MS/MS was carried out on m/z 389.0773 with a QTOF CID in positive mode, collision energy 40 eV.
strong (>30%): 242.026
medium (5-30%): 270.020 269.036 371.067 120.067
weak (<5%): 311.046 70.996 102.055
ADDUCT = [M+H]+
FORMULA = C16H15F3N2O4S
GROUPS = ester, amide, alcohol, methoxy, benzene ring, thiazole, trifluoromethyl
SMILES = C(NC(=O)Cc1csc(-c2cccc(C(F)(F)F)c2)n1)C(O)C(=O)OC
NAME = methyl (2S)-2-hydroxy-3-(2-{2-[3-(trifluoromethyl)phenyl]-1,3-thiazol-4-yl}acetamido)propanoate
